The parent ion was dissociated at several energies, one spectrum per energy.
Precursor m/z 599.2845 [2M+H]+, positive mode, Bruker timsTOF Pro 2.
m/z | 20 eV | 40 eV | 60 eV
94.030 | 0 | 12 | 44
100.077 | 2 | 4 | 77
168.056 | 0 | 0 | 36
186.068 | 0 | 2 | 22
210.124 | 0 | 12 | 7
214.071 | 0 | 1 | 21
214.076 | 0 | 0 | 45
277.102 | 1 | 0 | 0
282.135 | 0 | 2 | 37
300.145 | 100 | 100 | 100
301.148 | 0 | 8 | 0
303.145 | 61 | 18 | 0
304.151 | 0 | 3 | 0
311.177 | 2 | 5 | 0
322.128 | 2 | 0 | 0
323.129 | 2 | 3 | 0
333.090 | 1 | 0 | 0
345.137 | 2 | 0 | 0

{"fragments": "300.145 C15H18N5O2+, 282.135 C15H16N5O+, 214.071 C10H8N5O+", "formula": "C15H17N5O2", "smiles": "CC(C)C(O)Cn1cnc2c(nnn2-c2ccccc2)c1=O"}
